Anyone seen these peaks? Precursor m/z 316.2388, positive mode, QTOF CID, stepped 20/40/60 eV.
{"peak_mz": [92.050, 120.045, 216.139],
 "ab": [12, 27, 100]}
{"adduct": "[M+H]+", "formula": "C19H29N3O", "groups": "amide; tertiary amine; aniline nitrogen; benzene ring; piperazine", "smiles": "CC1CCC(Nc2ccc(C(=O)N3CCN(C)CC3)cc2)CC1"}
